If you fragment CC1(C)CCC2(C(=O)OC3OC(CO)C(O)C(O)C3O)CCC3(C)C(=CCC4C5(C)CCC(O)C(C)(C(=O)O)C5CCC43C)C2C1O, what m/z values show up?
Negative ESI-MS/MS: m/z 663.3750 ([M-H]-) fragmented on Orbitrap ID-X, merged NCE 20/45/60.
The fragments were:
strong, 30-100% | 59.0135 [C2H3O2-]; 439.3205 [C29H43O3-]; 501.3177; 663.3736 [C36H55O11-]
